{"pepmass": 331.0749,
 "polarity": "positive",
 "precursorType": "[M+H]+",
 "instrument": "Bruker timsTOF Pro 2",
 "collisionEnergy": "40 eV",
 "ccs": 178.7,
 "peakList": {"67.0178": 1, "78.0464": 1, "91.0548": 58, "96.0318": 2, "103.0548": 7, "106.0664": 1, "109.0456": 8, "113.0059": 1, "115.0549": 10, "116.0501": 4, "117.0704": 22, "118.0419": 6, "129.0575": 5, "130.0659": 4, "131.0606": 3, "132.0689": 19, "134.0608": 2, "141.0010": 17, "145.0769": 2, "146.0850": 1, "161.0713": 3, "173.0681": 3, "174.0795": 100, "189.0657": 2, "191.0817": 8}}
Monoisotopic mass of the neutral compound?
330.0674
Formula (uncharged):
C16H14N2O4S
Detected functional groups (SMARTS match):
phenol; benzene ring
2D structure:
O=S(=O)(Cc1nnc(Cc2ccccc2)o1)c1ccc(O)cc1
